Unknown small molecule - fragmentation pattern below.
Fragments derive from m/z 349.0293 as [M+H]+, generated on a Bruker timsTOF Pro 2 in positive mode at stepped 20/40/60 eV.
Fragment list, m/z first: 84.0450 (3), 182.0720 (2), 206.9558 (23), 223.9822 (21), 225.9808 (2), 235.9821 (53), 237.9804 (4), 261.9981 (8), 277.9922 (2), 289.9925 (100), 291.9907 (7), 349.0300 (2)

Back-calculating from [M+H]+, 349.0293 - 1.0073 yields a neutral mass of 348.0220 Da.
Elemental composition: C14H13BrN4O2, -0.5 ppm, RDBE 10.
The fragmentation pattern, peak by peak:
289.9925 C12H9BrN3O+, loss of C2H5NO
261.9981 C11H9BrN3+, loss of C3H5NO2
235.9821 C9H7BrN3+, loss of C5H7NO2
223.9822 C8H7BrN3+, loss of C6H7NO2
206.9558 C8H4BrN2+, loss of C6H10N2O2
84.0450 C4H6NO+, loss of C10H8BrN3O
On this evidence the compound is 1-acetyl-N-(6-bromo-1,8-naphthyridin-2-yl)azetidine-3-carboxamide (C14H13BrN4O2), SMILES CC(=O)N1CC(C(=O)Nc2ccc3cc(Br)cnc3n2)C1.
